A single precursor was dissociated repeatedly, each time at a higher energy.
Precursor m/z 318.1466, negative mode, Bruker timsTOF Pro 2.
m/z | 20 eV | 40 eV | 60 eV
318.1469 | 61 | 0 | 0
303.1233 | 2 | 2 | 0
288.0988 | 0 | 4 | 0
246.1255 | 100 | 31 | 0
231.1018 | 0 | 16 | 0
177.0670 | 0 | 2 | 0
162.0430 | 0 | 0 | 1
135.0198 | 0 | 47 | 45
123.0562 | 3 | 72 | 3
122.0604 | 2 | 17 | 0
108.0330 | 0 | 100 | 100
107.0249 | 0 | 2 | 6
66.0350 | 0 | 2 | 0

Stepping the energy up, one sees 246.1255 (C13H16N3O2-) lose its lead to 108.0330 (C5H4N2O-).
1. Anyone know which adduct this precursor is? [M-H]-
2. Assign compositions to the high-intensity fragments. 246.1255 C13H16N3O2-, 135.0198 C6H3N2O2-, 123.0562 C6H7N2O-, 122.0604 C7H8NO-, 108.0330 C5H4N2O-
3. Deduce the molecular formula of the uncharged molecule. C16H21N3O4
4. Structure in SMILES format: COCC(=O)N1C2CCC1C(C(=O)Nc1ccc(OC)nc1)C2
